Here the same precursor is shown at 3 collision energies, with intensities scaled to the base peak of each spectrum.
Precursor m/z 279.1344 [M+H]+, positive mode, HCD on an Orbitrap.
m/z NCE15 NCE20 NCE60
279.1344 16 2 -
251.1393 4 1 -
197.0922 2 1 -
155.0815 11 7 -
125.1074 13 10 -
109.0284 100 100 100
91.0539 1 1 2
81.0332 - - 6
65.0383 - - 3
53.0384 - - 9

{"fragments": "155.0815 C7H11N2O2+, 125.1074 C7H13N2+, 109.0284 C6H5O2+", "formula": "C14H18N2O4", "smiles": "CCCN(C(=O)c1occc1C)C1CC(=O)N(C)C1=O"}
